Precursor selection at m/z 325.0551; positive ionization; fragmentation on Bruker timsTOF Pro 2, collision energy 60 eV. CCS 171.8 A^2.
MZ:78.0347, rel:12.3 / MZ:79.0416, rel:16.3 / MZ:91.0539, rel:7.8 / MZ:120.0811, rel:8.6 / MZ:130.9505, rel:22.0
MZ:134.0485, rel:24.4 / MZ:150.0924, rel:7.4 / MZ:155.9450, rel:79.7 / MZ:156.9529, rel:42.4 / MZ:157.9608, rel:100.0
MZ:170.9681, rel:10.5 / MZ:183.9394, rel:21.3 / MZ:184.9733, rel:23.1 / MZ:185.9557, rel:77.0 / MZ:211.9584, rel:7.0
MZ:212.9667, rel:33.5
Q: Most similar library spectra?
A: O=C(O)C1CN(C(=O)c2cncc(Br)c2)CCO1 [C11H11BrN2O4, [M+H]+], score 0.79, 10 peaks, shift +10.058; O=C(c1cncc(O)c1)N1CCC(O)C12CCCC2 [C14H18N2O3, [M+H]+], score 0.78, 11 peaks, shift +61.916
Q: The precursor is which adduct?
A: [M+H]+
Q: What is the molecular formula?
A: C14H17BrN2O2
Q: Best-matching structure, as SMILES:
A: O=C(c1cncc(Br)c1)N1CCC(O)C12CCCC2
